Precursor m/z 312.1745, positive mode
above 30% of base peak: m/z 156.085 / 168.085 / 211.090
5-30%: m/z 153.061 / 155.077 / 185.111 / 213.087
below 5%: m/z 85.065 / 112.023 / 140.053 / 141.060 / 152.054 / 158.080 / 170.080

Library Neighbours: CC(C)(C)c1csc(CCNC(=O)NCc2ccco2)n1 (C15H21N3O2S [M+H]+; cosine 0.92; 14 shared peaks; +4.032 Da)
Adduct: [M+H]+
Neutral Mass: 311.1667
Formula: C15H25N3O2S
Precursor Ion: C15H26N3O2S+
Fragments: 211.090 C10H15N2OS+, 168.085 C9H14NS+, 156.085 C8H14NS+
Smiles: CC(C)(C)c1csc(CCNC(=O)NC2CCOCC2)n1
Instrument: Bruker timsTOF Pro 2
Collision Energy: 40 eV
Ccs: 177.3
